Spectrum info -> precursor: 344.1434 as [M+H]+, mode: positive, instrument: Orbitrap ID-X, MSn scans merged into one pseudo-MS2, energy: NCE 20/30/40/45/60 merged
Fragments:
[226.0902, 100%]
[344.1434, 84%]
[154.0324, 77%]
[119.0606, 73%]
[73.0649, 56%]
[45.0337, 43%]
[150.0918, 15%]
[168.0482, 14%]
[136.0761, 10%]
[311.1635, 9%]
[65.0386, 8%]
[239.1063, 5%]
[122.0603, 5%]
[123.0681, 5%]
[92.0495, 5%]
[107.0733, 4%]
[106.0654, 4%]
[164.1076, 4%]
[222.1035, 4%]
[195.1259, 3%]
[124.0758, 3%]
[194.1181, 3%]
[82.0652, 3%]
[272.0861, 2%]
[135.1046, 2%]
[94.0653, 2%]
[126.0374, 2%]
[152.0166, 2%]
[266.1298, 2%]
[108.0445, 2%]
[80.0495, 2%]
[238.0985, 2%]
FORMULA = C18H21N3O2S
GROUPS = methoxy, thioether, benzene ring, pyridine, imidazole
SMILES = COCCCOc1ccnc(CSc2nc3ccccc3[nH]2)c1C
